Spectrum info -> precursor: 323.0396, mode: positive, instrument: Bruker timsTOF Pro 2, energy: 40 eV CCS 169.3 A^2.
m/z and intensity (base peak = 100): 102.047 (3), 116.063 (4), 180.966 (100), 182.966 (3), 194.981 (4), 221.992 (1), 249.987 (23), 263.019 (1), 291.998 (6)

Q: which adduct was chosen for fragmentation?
[M+H]+
Calc. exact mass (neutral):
322.0317
Which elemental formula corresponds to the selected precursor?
C14H16BrN2O2+
Label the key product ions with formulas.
291.998 C13H11BrNO2+; 249.987 C11H9BrNO+
Propose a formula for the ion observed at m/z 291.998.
C13H11BrNO2+
Identify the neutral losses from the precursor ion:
CH5N (methylamine) to 291.998
Molecular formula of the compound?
C14H15BrN2O2
How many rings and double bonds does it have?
8
Functional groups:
amide, benzene ring, aryl bromide
Which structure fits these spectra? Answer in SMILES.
CNC(=O)CCc1nc(C)c(-c2ccc(Br)cc2)o1
